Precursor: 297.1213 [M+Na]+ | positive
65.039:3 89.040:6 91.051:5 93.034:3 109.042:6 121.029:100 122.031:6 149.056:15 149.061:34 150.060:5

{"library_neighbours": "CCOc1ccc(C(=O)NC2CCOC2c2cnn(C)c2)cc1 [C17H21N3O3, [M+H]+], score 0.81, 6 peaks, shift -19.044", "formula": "C15H18N2O3", "groups": "amide, benzene ring", "smiles": "c1cc(OCC)ccc1C(=O)N(C)Cc1cc(C)on1", "instrument": "Bruker timsTOF Pro 2", "collision_energy": "40 eV", "ccs": "177.3"}
